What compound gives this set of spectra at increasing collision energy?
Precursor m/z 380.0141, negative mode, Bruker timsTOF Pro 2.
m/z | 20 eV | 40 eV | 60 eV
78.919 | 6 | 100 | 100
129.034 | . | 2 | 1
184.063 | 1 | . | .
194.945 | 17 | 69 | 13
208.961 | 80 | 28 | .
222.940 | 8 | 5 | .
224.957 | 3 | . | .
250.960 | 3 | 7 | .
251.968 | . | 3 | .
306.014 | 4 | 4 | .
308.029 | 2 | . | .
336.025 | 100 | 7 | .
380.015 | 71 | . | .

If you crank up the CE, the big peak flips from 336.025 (C15H15BrNO3-) to 78.919 (Br-).
{"adduct": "[M-H]-", "formula": "C16H16BrNO5", "smiles": "O=C(O)CN(C(=O)c1cc2cc(Br)ccc2o1)C1CCOCC1"}
